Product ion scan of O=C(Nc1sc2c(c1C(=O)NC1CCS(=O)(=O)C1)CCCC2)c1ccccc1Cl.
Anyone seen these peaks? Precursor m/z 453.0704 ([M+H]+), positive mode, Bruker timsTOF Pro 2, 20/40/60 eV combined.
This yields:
Big peaks (over 30%): 138.9954	318.0365. Mid-size peaks (5 to 30%): 111.0002.
CCS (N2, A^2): 205.9
